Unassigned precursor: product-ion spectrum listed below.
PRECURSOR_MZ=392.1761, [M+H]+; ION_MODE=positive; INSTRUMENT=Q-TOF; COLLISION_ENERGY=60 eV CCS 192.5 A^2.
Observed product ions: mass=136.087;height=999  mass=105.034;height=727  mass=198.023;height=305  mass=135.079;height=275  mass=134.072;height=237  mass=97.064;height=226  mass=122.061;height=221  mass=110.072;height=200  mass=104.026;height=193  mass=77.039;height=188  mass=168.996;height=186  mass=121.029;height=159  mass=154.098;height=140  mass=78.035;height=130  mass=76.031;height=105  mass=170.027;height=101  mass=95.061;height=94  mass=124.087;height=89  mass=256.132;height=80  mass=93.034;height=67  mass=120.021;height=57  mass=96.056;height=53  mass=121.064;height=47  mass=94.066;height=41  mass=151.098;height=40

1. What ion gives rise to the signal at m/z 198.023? C8H8NO3S+
2. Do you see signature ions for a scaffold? 105.034 = benzoyl, 77.039 = phenyl
3. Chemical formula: C18H25N5O3S
4. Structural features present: amide; sulfonamide; benzene ring
5. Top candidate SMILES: Cc1nc2n(n1)CC(NC(=O)c1cccc(S(=O)(=O)N(C)C(C)C)c1)CC2
6. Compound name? 3-[methyl(propan-2-yl)sulfamoyl]-N-{2-methyl-5H,6H,7H,8H-[1,2,4]triazolo[1,5-a]pyridin-6-yl}benzamide
